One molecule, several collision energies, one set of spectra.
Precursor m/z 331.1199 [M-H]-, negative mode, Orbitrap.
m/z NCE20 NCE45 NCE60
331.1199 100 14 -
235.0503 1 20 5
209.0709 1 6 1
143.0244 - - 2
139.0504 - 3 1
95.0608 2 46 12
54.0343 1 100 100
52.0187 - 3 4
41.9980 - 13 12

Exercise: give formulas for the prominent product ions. 235.0503 C14H7N2O2-, 95.0608 C5H7N2-, 41.9980 CNO-. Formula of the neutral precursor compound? C19H16N4O2. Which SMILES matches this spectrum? Cc1cc(C(=O)Nc2cccc(-c3nc4ccccc4o3)c2)n(C)n1.
